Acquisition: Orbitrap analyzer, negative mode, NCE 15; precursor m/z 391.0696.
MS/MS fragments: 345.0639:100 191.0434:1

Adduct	[M+HCOO]-
Formula	C13H13F3N4O2S
Fragments	345.0639 C13H12F3N4O2S-
Smiles	O=C(Cn1nc(C(F)(F)F)c2c1CCOC2)NCc1nccs1
Name	N-[(1,3-thiazol-2-yl)methyl]-2-[3-(trifluoromethyl)-1H,4H,6H,7H-pyrano[4,3-c]pyrazol-1-yl]acetamide
